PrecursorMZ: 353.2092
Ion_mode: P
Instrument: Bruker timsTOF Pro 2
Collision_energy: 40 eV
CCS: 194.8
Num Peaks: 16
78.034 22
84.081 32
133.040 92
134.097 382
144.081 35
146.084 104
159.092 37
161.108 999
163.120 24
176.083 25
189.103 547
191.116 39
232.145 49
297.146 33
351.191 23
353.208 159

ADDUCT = [M+H]+
FORMULA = C19H24N6O
SMILES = CC1CCN(c2cc(C(=O)N3CCN(c4cnccn4)CC3)ccn2)C1
